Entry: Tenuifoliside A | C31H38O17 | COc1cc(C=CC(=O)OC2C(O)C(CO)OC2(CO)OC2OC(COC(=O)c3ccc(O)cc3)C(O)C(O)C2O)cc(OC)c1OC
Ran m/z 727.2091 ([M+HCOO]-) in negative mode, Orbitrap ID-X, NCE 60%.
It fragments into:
big peaks: 137.024, 93.034
mid-size peaks: 179.034, 136.016, 71.013, 101.024
small peaks: 239.055, 151.039, 59.013, 113.024, 83.013, 92.026, 85.029, 237.076, 281.066
